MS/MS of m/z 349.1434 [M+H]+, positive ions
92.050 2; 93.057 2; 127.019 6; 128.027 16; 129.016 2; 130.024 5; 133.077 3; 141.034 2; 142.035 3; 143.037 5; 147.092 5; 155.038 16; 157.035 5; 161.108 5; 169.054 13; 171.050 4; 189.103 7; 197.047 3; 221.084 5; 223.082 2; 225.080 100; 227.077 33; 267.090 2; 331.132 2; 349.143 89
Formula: C17H21ClN4O2
Fragments: 225.080 C11H14ClN2O+; 221.084 C12H14ClN2+; 189.103 C11H13N2O+; 169.054 C8H10ClN2+; 161.108 C10H13N2+; 155.038 C7H8ClN2+; 147.092 C9H11N2+; 128.027 C6H7ClN+
Smiles: Cc1nccc(N2CCCC(O)(Cc3nc(C4CC4)no3)C2)c1Cl
Instrument: Bruker timsTOF Pro 2
Collision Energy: 20/40/60 eV combined
Ccs: 180.4
